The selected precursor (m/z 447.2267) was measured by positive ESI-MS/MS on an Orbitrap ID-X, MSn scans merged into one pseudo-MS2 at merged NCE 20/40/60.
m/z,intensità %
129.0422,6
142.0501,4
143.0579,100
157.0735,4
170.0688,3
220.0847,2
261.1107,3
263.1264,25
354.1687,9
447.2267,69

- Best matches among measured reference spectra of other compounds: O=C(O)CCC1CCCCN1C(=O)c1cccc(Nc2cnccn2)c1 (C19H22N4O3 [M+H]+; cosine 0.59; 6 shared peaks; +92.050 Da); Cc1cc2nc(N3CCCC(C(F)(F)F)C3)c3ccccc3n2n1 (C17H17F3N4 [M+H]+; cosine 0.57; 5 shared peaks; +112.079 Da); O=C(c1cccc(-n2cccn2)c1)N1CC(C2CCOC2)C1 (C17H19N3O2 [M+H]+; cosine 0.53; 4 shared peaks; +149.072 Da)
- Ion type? [M+Na]+
- MONOISOTOPIC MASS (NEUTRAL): 424.2375
- Molecular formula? C26H28N6
- What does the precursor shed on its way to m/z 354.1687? C6H7N
- Molecule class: Organoheterocyclic compounds > Pyridines and derivatives > 2-pyridylmethylamines
- Anyone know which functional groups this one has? tertiary amine; pyridine
- Elucidated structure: c1ccc(CN(CCN(Cc2ccccn2)Cc2ccccn2)Cc2ccccn2)nc1
- Name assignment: TPEN
